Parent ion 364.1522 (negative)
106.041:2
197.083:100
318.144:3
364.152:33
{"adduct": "[M-H]-", "formula": "C18H19N7O2", "fragments": "197.083 C11H9N4-", "groups": "amide, methoxy, benzene ring, pyrazole", "smiles": "[nH]1nc2c(c(-c3ccccc3)nn2C)c1NC(=O)C(OC)c1cnn(C)c1", "instrument": "Orbitrap ID-X", "collision_energy": "NCE 20"}
